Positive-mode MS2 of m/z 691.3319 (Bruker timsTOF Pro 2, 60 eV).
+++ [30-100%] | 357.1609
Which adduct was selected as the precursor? [2M+Na]+. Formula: C18H26N2O2S. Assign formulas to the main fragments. 357.1609 C18H26N2NaO2S+.
